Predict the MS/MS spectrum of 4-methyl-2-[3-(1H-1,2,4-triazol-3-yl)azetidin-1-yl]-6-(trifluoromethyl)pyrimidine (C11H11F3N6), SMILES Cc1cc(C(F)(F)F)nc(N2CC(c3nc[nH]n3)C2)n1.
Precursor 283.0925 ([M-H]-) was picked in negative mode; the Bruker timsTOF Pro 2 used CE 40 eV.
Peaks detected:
Major at m/z 94.040	176.044.
Moderate at m/z 82.040	106.040	175.048	188.045	200.043	202.059.
Ion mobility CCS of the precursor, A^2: 189.7
